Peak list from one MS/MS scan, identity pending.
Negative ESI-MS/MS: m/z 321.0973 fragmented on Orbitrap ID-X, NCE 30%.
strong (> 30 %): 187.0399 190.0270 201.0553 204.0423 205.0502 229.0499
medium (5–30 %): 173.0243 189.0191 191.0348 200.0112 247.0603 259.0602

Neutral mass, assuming [M-H]-: 321.0973 + 1.0073 = 322.1046 Da.
Mass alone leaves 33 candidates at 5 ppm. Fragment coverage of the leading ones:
C10H19N4O6P +1.1 ppm, 84%
C16H18O7 -2.1 ppm, 100%
C9H15FN6O6 +2.7 ppm, 100%
C7H17F3N6O3S +3.4 ppm, 95%
C9H18N6O5S -4.2 ppm, 89%
Candidate C16H18O7 preferred (-2.1 ppm, RDBE 8); candidates such as C9H15FN6O6 achieve the same coverage only with more heteroatom kinds.
Identify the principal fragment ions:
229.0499 C13H9O4-, loss of C3H8O3
205.0502 C11H9O4-, loss of C5H8O3
204.0423 C11H8O4-, loss of C5H9O3
201.0553 C12H9O3-, loss of C4H8O4
191.0348 C10H7O4-, loss of C6H10O3
190.0270 C10H6O4-, loss of C6H11O3
187.0399 C11H7O3-, loss of C5H10O4
Chemical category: Naphthopyrans / Naphthopyranones
Organisms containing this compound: Streptomyces hebeiensis
The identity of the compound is C1(CCO)CC2(O)C(=O)c3cccc(O)c3C(=O)C2(O)C(C)O1, formula C16H18O7.
